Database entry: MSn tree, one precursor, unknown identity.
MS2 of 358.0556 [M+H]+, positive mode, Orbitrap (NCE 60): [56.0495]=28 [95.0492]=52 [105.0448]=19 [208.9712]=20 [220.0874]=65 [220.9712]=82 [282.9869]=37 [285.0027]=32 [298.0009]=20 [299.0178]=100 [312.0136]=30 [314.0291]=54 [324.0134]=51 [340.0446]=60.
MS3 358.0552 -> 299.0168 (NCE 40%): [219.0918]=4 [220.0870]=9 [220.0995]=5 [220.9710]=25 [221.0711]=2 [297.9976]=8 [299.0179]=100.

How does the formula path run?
C17H17BrN3O+ -(C2H5NO)-> C15H12BrN2+
Formula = C17H16BrN3O
Smiles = CN(CCO)c1nc(-c2ccccc2)c2cc(Br)ccc2n1
